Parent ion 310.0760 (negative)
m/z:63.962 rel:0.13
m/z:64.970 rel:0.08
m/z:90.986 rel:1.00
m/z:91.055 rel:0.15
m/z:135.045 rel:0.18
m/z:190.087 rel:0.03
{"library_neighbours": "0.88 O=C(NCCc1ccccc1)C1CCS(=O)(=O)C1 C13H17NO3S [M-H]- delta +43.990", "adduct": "[M-H]-", "neutral_mass": "311.0827", "formula": "C14H17NO5S", "rdbe": "7", "name": "4-{2-[(1,1-dioxo-1lambda6-thiolan-3-yl)formamido]ethyl}benzoic acid", "smiles": "O=C(O)c1ccc(CCNC(=O)C2CCS(=O)(=O)C2)cc1", "instrument": "Bruker timsTOF Pro 2", "collision_energy": "40 eV", "ccs": "176.3"}
